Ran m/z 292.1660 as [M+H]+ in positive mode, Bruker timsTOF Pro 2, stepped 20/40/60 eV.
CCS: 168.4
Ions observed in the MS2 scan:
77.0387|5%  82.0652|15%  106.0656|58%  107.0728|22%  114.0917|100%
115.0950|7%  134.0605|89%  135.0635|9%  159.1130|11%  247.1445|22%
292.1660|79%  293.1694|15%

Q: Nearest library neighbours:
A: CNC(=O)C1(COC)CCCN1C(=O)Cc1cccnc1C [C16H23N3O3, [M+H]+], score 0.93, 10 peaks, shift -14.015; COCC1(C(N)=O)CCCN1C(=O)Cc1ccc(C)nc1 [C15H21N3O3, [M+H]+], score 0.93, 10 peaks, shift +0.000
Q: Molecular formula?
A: C15H21N3O3
Q: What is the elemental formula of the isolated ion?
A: C15H22N3O3+
Q: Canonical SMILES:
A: c1cnc(C)c(CC(=O)N2CCCC2(COC)C(N)=O)c1
